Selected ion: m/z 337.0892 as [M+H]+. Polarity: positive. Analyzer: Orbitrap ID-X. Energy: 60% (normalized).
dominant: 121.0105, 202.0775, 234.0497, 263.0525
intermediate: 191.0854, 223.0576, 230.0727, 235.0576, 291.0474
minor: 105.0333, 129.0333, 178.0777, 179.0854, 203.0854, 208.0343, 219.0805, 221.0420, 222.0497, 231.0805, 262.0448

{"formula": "C20H16O3S", "smiles": "CCOC(=O)c1c(-c2ccccc2)cc(-c2ccccc2)sc1=O", "name": "ethyl 2-oxo-4,6-diphenyl-2H-thiopyran-3-carboxylate"}
